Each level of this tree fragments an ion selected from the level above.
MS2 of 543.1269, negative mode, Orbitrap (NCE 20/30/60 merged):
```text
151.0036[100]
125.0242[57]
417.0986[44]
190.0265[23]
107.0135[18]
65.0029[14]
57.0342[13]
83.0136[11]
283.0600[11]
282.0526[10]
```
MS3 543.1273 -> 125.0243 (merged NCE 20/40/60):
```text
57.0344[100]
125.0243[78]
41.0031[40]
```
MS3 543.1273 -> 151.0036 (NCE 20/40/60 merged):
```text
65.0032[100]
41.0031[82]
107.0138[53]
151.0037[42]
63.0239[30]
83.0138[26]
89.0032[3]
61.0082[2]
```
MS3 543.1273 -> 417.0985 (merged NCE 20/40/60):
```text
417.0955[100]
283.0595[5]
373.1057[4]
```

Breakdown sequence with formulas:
C30H23O10- -(C24H18O7)-> C6H5O3-
C30H23O10- -(C23H20O6)-> C7H3O4-
C30H23O10- -(C6H6O3)-> C24H17O7-
Adduct: [M-H]-
Formula: C30H24O10
Smiles: O=C1c2c(O)cc(O)cc2OC(c2ccc(O)cc2)C1c1c(O)cc(O)c2c1OC(c1ccc(O)cc1)C(O)C2
